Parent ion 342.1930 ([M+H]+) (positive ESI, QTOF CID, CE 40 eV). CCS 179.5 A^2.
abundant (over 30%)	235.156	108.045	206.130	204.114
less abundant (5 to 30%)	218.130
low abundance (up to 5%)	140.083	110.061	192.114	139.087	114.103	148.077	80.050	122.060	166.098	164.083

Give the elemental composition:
C18H23N5O2
Inferred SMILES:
Cc1c[nH]cc1C(=O)N1CCC(c2cc(O)nc(N3CCCC3)n2)C1
